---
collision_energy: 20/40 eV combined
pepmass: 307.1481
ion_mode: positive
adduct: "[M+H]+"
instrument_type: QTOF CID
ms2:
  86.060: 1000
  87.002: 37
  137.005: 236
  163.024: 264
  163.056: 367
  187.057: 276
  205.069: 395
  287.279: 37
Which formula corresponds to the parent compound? C16H22N2O2S
Proposed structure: CC(C)=CCSc1ccccc1C(=O)NCCCC(N)=O
